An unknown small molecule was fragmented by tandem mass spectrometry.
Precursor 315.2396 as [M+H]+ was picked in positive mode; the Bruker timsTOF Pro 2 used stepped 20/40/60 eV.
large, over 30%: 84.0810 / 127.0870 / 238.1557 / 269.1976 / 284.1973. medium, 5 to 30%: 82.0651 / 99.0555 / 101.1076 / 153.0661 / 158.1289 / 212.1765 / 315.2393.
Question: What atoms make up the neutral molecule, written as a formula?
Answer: C15H30N4O3
Question: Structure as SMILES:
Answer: C(CC)C(CNC(=O)N1CCC(NC(=O)NC)CC1)OCC
